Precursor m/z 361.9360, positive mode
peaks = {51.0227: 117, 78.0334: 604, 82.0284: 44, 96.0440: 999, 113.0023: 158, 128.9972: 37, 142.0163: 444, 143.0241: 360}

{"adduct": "[M+H]+", "formula": "C11H9BrClN3O2S", "smiles": "O=S(=O)(NNc1cccc(Cl)n1)c1ccc(Br)cc1", "name": "4-bromo-N'-(6-chloro-2-pyridinyl)benzenesulfonohydrazide", "instrument": "Orbitrap ID-X", "collision_energy": "NCE 60%"}
